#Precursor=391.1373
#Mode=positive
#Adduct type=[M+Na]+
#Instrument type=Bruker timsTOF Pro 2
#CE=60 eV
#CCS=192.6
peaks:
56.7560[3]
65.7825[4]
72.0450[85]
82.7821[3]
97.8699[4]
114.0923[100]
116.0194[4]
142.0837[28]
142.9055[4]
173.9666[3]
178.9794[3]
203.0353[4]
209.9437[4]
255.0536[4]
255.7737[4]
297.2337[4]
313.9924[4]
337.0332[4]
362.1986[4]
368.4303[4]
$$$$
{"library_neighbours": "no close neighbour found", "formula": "C19H20N4O4", "name": "rac-(2R,5S)-5-[3-(6-methoxyquinolin-2-yl)-1,2,4-oxadiazol-5-yl]-N,N-dimethyloxolane-2-carboxamide", "smiles": "COc1ccc2nc(-c3noc(C4CCC(C(=O)N(C)C)O4)n3)ccc2c1"}
